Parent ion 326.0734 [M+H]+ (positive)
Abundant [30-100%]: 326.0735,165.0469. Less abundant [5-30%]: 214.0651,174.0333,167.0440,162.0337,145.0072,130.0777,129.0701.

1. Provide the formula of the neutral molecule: C14H16ClN3O2S
2. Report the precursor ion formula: C14H17ClN3O2S+
3. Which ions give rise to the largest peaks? 214.0651 C8H12N3O2S+, 174.0333 C5H8N3O2S+, 165.0469 C10H10Cl+, 145.0072 C4H5N2O2S+, 130.0777 C10H10+, 129.0701 C10H9+
4. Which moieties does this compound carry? sulfonamide; benzene ring; pyrrolidine; imidazole; aryl chloride
5. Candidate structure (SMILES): Cn1cnc(S(=O)(=O)N2CCCC2c2ccc(Cl)cc2)c1
6. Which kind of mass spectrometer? Bruker timsTOF Pro 2
7. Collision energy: 20 eV
8. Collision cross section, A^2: 166.5
